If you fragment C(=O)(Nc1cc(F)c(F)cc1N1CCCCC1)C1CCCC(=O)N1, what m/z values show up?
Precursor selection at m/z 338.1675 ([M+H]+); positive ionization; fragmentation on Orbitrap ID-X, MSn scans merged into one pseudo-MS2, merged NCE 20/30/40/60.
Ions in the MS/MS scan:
strong (>30%): 55.018 [C3H3O+] 98.060 [C5H8NO+] 213.120 [C11H15F2N2+] 338.168 [C17H22F2N3O2+]
medium (5-30%): 55.054 [C4H7+] 70.065 [C4H8N+] 157.057 [C7H7F2N2+] 170.065 [C8H8F2N2+]
